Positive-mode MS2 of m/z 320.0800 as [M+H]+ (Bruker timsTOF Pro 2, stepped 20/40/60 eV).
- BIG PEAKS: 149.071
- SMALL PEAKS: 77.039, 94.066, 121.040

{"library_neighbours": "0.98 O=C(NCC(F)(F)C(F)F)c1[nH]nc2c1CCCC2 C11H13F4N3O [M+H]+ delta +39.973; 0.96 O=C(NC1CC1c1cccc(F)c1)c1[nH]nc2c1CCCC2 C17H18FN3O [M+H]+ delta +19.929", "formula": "C15H14ClN3O3", "fragments": "149.071 C8H9N2O+", "name": "3-chloro-5-(4,5,6,7-tetrahydro-1H-indazole-3-amido)benzoic acid", "smiles": "O=C(O)c1cc(Cl)cc(NC(=O)c2n[nH]c3c2CCCC3)c1"}
